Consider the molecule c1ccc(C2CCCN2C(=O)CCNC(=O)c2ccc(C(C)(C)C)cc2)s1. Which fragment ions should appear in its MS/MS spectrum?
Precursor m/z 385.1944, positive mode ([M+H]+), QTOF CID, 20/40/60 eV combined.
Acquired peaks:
ion 91.055: 43
ion 105.070: 50
ion 118.078: 55 [C9H10+]
ion 133.101: 36 [C10H13+]
ion 137.042: 96 [C8H9S+]
ion 146.073: 95 [C10H10O+]
ion 154.069: 165 [C8H12NS+]
ion 161.097: 999 [C11H13O+]
ion 208.079: 32 [C11H14NOS+]
ion 232.134: 304 [C14H18NO2+]
ion 385.195: 235 [C22H29N2O2S+]
